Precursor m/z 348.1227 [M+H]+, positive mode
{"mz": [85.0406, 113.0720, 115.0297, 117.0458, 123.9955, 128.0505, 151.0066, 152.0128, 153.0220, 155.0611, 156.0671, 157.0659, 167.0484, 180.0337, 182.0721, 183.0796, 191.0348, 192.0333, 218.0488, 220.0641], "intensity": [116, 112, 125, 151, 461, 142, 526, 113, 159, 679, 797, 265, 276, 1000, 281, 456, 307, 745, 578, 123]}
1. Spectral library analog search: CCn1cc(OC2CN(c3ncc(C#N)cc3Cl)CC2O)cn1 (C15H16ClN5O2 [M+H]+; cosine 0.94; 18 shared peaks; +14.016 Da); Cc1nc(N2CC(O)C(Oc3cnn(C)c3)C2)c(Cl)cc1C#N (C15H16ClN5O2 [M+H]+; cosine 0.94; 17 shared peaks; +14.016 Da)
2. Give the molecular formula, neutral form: C16H18ClN5O2
3. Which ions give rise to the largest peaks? 218.0488 C11H9ClN3+, 192.0333 C9H7ClN3+, 182.0721 C11H8N3+, 180.0337 C8H7ClN3+, 153.0220 C7H6ClN2+, 151.0066 C7H4ClN2+, 123.9955 C6H3ClN+, 115.0297 C7H3N2+
4. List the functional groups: alcohol, nitrile, pyridine, pyrrolidine, pyrazole, aryl chloride
5. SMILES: CCn1cc(OC2CN(c3nc(C)c(C#N)cc3Cl)CC2O)cn1
6. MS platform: Bruker timsTOF Pro 2
7. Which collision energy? 60 eV
8. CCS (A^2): 186.9
